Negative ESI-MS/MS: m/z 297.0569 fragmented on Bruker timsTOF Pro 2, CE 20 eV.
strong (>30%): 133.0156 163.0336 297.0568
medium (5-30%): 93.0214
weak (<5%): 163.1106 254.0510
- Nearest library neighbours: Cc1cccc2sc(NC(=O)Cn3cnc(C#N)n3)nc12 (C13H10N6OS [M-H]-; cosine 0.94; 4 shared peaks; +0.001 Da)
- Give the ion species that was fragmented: [M-H]-
- Which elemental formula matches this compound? C13H10N6OS
- Which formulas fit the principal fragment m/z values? 163.0336 C8H7N2S-, 133.0156 C5HN4O-, 93.0214 C3HN4-
- Enter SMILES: c1(NC(=O)Cn2cnc(C#N)n2)nc2ccc(C)cc2s1
